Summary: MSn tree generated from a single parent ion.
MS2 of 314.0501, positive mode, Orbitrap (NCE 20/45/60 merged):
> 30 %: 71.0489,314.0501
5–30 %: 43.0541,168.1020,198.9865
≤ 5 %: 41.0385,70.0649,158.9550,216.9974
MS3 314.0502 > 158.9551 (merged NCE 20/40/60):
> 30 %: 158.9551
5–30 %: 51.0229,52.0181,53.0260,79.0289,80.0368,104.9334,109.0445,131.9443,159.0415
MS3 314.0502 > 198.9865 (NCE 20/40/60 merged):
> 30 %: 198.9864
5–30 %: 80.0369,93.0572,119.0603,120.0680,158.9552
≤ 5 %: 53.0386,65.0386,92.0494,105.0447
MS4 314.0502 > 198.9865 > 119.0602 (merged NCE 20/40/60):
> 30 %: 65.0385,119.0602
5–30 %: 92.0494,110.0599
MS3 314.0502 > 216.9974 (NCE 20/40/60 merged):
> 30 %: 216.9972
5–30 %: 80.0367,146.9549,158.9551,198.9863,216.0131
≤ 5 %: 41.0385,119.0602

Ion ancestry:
C12H17BrN3O2+ -(C8H13NO2)-> C4H4BrN2+
C12H17BrN3O2+ -(C5H9NO2)-> C7H8BrN2+ -(BrH)-> C7H7N2+
Adduct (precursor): [M+H]+
What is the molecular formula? C12H16BrN3O2
What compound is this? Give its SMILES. c1c(Br)cnn1CC1CN(C(=O)C2CCCO2)C1
